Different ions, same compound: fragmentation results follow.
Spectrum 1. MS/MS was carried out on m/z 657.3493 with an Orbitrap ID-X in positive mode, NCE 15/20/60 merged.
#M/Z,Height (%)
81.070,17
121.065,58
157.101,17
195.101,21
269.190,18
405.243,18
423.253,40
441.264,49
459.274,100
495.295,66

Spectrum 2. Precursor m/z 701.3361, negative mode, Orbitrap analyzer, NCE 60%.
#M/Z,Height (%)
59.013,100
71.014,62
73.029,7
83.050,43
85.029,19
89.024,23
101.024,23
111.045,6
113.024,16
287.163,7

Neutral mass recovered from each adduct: 656.3420 from 657.3493 as [M+H]+, 656.3379 from 701.3361 as [M+HCOO]-.
{"formula": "C33H52O13", "fragments": "from the [M+H]+ precursor, 495.295 C27H43O8+, 459.274 C27H39O6+, 441.264 C27H37O5+, 423.253 C27H35O4+, 121.065 C8H9O+", "smiles": "O(CC1(CO)CC1C(=O)C(C)(O)C1C(O)CC2C3CC=C4CC(O)CC(O)C4(C)C3C(O)CC21C)C1OC(CO)C(O)C(O)C1O"}
